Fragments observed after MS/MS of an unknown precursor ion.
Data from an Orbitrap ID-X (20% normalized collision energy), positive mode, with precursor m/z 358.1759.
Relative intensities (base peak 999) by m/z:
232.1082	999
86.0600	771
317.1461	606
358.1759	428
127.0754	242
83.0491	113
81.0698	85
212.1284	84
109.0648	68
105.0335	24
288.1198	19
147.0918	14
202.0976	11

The [M+H]+ assignment implies a neutral mass of 358.1759 - 1.0073 = 357.1686 Da.
Candidates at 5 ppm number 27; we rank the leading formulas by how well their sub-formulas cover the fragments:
C19H23N3O4 -0.7 ppm, 79%
C13H24N7O3P +2.2 ppm, 79%
C12H23N9O2S -2.6 ppm, 79%
C12H20FN9O3 +3.7 ppm, 79%
C10H25FN7O4P -1.0 ppm, 78%
Rather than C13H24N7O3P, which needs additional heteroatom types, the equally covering C19H23N3O4 is selected (-0.7 ppm, RDBE 10).
Here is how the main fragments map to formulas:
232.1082 C12H14N3O2+, loss of C7H10O2
127.0754 C7H11O2+, loss of C12H13N3O2
86.0600 C4H8NO+, loss of C15H16N2O3
83.0491 C5H7O+, loss of C14H17N3O3
81.0698 C6H9+, loss of C13H15N3O4
Fragment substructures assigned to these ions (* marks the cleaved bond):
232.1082 *N1CCOCC1c1noc(-c2ccccc2)n1
127.0754 *C(=O)CCC1CCOC1
86.0600 *C1COCCN1*
83.0491 *CC1CCOC1
What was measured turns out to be O=C(CCC1CCOC1)N1CCOCC1c1noc(-c2ccccc2)n1, i.e. C19H23N3O4.
